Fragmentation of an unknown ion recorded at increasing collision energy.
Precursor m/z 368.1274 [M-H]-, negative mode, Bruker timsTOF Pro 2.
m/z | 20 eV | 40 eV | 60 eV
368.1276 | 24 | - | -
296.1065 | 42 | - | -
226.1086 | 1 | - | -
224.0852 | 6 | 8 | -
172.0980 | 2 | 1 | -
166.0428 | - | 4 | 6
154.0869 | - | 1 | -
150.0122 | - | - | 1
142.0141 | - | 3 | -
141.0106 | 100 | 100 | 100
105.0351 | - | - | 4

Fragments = 296.1065 C15H19ClNO3-, 141.0106 C7H6ClO-
Formula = C18H24ClNO5
Smiles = Cc1cc(Cl)ccc1OC(C)C(=O)N(CCC(=O)O)C1CCOCC1
